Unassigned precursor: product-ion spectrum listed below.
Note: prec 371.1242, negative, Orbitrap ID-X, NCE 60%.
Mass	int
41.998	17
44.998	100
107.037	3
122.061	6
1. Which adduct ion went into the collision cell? [M+HCOO]-
2. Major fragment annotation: 122.061 C7H8NO-, 41.998 CNO-
3. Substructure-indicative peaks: 41.998 = cyanate
4. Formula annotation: C18H18N2O4
5. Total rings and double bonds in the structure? 11
6. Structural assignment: COc1cccc(NC(=O)NCC(c2ccco2)c2ccco2)c1
7. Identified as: 1-(2,2-di(furan-2-yl)ethyl)-3-(3-methoxyphenyl)urea
